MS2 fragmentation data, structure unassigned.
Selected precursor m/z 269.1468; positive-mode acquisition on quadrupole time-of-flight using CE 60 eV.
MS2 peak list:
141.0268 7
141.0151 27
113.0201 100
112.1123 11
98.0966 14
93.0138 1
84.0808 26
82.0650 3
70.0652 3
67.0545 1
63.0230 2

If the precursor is [M+H]+, then M = 269.1468 - 1.0073 = 268.1395 Da.
17 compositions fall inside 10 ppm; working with C14H18F2N2O (+3.0 ppm; RDBE 6).
Working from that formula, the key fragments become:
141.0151 C7H3F2O+, loss of C7H16N2
113.0201 C6H3F2+, loss of C8H16N2O
112.1123 C7H14N+, loss of C7H5F2NO
98.0966 C6H12N+, loss of C8H7F2NO
84.0808 C5H10N+, loss of C9H9F2NO
Bond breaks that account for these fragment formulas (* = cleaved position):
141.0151 *C(=O)c1cc(F)cc(F)c1
113.0201 *c1cc(F)cc(F)c1
112.1123 *CC1CCCN1CC
98.0966 *C1CCCN1CC
Structure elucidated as CCN1CCCC1CNC(=O)c1cc(F)cc(F)c1; its formula is C14H18F2N2O.
